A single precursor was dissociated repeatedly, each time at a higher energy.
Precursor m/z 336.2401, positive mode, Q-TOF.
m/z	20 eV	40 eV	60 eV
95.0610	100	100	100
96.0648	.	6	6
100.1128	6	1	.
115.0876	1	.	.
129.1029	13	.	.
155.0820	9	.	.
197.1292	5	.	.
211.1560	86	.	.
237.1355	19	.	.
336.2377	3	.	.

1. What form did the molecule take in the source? [M+H]+
2. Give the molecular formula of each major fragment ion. 237.1355 C11H17N4O2+, 211.1560 C10H19N4O+, 129.1029 C6H13N2O+, 95.0610 C5H7N2+
3. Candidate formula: C17H29N5O2
4. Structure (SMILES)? CCN(Cc1cnn(C)c1)C(=O)CCNC(=O)NC1CCCCC1
5. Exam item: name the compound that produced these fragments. 3-[(cyclohexylcarbamoyl)amino]-N-ethyl-N-[(1-methyl-1H-pyrazol-4-yl)methyl]propanamide
